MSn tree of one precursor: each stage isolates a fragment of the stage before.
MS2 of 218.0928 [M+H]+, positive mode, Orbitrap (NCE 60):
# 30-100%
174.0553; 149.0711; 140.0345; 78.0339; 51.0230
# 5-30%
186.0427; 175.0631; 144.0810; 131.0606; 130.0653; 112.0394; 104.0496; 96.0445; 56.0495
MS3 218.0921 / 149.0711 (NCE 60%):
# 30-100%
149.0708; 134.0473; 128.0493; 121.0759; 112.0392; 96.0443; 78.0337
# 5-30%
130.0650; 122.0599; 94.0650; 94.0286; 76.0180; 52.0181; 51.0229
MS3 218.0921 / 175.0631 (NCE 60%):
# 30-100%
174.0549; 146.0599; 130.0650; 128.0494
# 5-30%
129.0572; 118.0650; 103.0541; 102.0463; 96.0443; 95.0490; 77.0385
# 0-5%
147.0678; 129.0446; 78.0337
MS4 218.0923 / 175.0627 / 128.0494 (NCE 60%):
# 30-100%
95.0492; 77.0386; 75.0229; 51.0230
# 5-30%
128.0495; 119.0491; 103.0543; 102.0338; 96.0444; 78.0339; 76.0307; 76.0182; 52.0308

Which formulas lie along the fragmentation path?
C11H12N3O2+, minus CH3N2 gives C10H9NO2+
{"formula": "C11H11N3O2", "smiles": "c1cc(C(=O)O)cnc1-n1nc(C)cc1C"}
